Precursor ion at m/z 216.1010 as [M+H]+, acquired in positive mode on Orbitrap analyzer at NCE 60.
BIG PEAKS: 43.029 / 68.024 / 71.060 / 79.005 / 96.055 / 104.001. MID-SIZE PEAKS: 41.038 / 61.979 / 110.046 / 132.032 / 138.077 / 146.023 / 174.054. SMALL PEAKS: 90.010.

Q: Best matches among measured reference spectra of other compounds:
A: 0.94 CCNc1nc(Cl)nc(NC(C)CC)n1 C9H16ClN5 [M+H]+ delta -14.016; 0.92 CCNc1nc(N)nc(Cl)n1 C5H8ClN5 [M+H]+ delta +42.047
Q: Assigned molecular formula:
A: C8H14ClN5
Q: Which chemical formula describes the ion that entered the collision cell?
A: C8H15ClN5+
Q: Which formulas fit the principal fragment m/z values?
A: 174.054 C5H9ClN5+; 146.023 C3H5ClN5+; 110.046 C3H4N5+
Q: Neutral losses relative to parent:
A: C3H6 (propene) to 174.054
Q: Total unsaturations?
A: 4
Q: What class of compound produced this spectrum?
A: Organoheterocyclic compounds > Triazines > 1,3,5-triazines
Q: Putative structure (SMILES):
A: C(C)(C)Nc1nc(Cl)nc(NCC)n1
Q: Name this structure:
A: atrazine
